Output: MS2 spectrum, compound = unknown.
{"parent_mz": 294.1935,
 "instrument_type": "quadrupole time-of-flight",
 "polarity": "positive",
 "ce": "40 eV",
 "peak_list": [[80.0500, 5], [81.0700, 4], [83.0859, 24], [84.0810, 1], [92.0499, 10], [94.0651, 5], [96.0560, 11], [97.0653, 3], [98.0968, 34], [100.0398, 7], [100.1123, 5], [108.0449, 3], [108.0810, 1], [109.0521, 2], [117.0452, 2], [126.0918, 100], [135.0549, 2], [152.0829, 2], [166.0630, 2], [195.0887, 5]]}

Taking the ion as [M+H]+, the neutral mass is 294.1935 - 1.0073 = 293.1862 Da.
Tolerance 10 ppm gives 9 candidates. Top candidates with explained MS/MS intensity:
C11H24FN5O3 -0.3 ppm, 83%
C14H23N5O2 +3.6 ppm, 100%
C9H21F2N9 -8.8 ppm, 87%
Second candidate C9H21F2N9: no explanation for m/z 100.0398. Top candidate C14H23N5O2: C4H6NO2+.
Fragments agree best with C14H23N5O2, which has 6 rings plus double bonds and a +3.6 ppm error.
Formulas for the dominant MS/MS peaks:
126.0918 C7H12NO+, loss of C7H12N4O
98.0968 C6H12N+, loss of C8H12N4O2
96.0560 C4H6N3+, loss of C10H18N2O2
92.0499 C6H6N+, loss of C8H18N4O2
83.0859 C6H11+, loss of C8H13N5O2
Here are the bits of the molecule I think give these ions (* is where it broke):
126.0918 *C(=O)N1CCCCC1C
98.0968 *N1CCCCC1C
96.0560 *CC(*)c1c[nH]nn1
83.0859 *CCCCC(*)C
Formula C14H23N5O2 - structure COC1CN(C(=O)N2CCCCC2C)CC1c1c[nH]nn1.
Stereochemistry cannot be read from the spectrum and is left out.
